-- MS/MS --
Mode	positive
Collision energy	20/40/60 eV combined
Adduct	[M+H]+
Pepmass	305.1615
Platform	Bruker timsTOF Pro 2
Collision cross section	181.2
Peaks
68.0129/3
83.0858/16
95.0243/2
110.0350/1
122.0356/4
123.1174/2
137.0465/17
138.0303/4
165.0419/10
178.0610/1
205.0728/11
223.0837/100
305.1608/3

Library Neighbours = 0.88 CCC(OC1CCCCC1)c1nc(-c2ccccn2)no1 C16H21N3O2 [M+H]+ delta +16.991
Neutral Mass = 304.1535
Formula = C15H20N4O3
Precursor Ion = C15H21N4O3+
Smiles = CCC(OC1CCCCC1)c1nc(-c2cc(O)ncn2)no1
